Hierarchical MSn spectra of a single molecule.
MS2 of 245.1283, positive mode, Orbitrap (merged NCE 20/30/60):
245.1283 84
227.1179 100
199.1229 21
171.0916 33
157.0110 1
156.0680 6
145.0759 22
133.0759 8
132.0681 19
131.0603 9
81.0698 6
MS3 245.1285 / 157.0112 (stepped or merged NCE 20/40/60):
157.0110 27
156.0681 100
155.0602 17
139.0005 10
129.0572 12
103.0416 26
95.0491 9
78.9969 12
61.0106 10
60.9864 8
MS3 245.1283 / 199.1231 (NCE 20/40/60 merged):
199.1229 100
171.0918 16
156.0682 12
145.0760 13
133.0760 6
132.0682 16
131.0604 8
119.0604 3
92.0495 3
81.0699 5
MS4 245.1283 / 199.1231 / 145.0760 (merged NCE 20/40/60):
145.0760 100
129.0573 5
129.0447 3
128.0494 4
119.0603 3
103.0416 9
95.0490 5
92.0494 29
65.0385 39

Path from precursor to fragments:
C14H17N2O2+, minus CH2O2 gives C13H15N2+, minus C4H6 gives C9H9N2+
{"adduct": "[M+H]+", "formula": "C14H16N2O2", "smiles": "O=C(O)C1CCCCC1c1nc2ccccc2[nH]1"}
